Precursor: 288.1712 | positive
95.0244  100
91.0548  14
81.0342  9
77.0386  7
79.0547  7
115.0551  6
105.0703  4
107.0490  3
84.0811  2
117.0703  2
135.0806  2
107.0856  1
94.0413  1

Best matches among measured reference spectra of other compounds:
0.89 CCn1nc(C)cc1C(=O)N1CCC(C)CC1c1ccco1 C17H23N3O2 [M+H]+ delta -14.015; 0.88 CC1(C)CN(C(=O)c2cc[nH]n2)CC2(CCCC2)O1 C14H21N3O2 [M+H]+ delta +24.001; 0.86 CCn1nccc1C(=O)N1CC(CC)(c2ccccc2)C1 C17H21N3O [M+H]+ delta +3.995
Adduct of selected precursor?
[M+H]+
Suggest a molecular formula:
C16H21N3O2
MS2 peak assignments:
95.0244 C4H3N2O+; 91.0548 C7H7+; 81.0342 C5H5O+; 79.0547 C6H7+; 77.0386 C6H5+
Are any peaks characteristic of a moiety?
84.0811 = tetrahydropyridinium (piperidine type)
What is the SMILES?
CCCn1nccc1C(=O)N1CCCCC1c1ccco1
MS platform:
Bruker timsTOF Pro 2
Collision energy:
60 eV
Collision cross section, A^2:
166.8
